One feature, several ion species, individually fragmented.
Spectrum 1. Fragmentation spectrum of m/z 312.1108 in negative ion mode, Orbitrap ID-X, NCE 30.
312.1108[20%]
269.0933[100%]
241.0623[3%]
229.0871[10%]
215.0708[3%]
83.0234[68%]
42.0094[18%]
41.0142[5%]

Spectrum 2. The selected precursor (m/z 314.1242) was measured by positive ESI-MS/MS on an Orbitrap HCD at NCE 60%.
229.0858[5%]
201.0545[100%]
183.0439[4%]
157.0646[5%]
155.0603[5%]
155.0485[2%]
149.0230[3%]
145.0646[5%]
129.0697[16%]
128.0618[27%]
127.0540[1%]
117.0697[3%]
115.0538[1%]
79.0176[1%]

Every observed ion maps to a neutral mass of 313.1181 from 312.1108 as [M-H]-; 313.1169 from 314.1242 as [M+H]+.
{"formula": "C15H15N5O3", "fragments": "from the [M+H]+ precursor, 201.0545 C12H9O3+; 157.0646 C11H9O+; 145.0646 C10H9O+; 129.0697 C10H9+; 128.0618 C10H8+", "smiles": "c1cc(-c2ccc(C(=O)OCC)cc2)oc1CNc1nn[nH]n1"}
